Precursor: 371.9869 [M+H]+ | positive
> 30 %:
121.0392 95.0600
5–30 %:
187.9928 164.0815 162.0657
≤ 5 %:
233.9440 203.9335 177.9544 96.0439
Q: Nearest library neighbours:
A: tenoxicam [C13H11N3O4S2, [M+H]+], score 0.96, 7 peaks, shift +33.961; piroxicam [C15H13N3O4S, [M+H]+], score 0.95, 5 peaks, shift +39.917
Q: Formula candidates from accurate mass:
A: C8H11Cl2N7O2S2 (+1.0 ppm), C13H10ClN3O4S2 (-1.4 ppm), C10H11ClNO10P (-3.5 ppm), C10H10FNO9S2 (+4.1 ppm), C16H3F2N3O4S (-4.3 ppm); 67 CHNOPSFCl formulas within 5 ppm
Q: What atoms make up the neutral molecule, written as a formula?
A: C13H10ClN3O4S2
Q: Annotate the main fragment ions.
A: 233.9440 C7H5ClNO2S2+; 187.9928 C7H7ClNOS+; 164.0815 C8H10N3O+; 162.0657 C8H8N3O+; 121.0392 C6H5N2O+; 95.0600 C5H7N2+
Q: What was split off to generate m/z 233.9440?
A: C6H6N2O2
Q: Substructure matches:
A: amide, sulfonamide, pyridine, thiophene, aryl chloride
Q: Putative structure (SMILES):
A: CN1C(C(=O)Nc2ccccn2)=C(O)c2sc(Cl)cc2S1(=O)=O
Q: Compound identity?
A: Lornoxicam
Q: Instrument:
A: Orbitrap ID-X
Q: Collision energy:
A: NCE 30%
